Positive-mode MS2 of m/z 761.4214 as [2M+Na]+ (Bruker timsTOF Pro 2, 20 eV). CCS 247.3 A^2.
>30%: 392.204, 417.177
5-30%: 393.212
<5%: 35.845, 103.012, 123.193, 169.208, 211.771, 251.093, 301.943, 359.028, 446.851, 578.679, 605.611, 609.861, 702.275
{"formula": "C20H27N5O2", "rdbe": "10"}
